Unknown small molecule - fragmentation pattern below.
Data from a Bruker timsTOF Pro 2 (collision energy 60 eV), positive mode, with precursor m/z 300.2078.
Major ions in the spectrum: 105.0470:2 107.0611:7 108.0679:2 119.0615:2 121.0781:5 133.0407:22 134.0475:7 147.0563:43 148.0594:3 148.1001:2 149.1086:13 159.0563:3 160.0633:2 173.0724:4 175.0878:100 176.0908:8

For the [M+H]+ case the neutral comes to 300.2078 - 1.0073 = 299.2005 Da.
11 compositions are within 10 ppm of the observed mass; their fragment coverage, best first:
C18H25N3O +2.5 ppm, 87%
C8H23F2N9O +3.9 ppm, 56%
C13H25F4N3 +6.9 ppm, 47%
C15H26FN3O2 -1.3 ppm, 13%
C8H26FN9S -3.6 ppm, 12%
Preferred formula C18H25N3O -- +2.5 ppm, RDBE 8, strongest fragment support.
Fragments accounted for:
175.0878 C10H11N2O+, loss of C8H15N
149.1086 C9H13N2+, loss of C9H13NO
147.0563 C8H7N2O+, loss of C10H19N
133.0407 C7H5N2O+, loss of C11H21N
107.0611 C6H7N2+, loss of C12H19NO
Substructures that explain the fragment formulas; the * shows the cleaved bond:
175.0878 *C(=O)Nc1cnc2c(c1)CCCC2
149.1086 *Nc1cnc2c(c1)CCCC2
These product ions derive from CC12CCCCC1CN2C(=O)Nc1cnc2c(c1)CCCC2, molecular formula C18H25N3O.
